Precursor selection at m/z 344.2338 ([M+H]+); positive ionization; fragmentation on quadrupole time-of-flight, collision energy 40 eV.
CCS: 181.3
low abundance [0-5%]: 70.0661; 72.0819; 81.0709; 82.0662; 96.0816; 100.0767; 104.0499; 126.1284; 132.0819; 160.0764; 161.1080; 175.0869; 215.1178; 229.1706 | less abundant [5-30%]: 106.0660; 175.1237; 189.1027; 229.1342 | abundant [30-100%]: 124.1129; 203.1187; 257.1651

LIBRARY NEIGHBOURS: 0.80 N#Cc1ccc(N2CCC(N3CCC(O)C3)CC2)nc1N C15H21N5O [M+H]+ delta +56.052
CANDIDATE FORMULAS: C20H29N3O2 (+1.6 ppm), C15H29F4N3O (+5.4 ppm), C16H25N9 (+9.4 ppm); 21 CHNOPSFCl formulas within 10 ppm
FORMULA: C20H29N3O2
PRECURSOR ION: C20H30N3O2+
NEUTRAL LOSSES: C4H9NO (morpholine) to 257.1651
SMILES: O=C1C(N2CCCC(N3CCOCC3)CC2)CCN1c1ccccc1
